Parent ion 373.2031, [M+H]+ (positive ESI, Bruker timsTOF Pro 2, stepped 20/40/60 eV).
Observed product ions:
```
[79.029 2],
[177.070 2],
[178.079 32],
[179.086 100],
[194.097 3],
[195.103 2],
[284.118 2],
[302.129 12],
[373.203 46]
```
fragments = 302.129 C19H16N3O+; 179.086 C14H11+; 178.079 C14H10+
formula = C23H24N4O
rdbe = 14
groups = amide, tertiary amine, benzene ring, pyrrolidine
name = N-({4'-[(pyrrolidin-1-yl)methyl]-[1,1'-biphenyl]-2-yl}methyl)pyrazine-2-carboxamide
smiles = c1cnc(C(=O)NCc2ccccc2-c2ccc(CN3CCCC3)cc2)cn1
